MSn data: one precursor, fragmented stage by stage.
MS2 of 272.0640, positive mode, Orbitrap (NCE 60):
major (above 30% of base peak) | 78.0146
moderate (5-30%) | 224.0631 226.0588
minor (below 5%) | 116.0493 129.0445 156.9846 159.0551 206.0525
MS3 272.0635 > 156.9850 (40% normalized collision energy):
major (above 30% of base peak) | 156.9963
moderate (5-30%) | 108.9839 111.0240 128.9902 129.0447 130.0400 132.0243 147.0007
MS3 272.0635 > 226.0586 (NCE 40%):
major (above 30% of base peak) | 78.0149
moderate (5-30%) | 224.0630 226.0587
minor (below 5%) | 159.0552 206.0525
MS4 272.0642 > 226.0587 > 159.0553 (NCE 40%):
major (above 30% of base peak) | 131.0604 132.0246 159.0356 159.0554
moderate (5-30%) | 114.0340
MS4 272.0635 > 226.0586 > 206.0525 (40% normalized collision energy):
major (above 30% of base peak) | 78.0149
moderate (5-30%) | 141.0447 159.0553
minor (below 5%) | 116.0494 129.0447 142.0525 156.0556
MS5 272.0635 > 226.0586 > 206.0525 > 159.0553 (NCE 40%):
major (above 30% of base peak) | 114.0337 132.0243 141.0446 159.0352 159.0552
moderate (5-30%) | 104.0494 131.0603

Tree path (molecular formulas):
C11H9F3N3O2+ -(CH2O2)-> C10H7F3N3+ -(FH)-> C10H6F2N3+
adduct	[M+H]+
formula	C11H8F3N3O2
smiles	O=C(O)CNc1nc(C(F)(F)F)nc2ccccc12
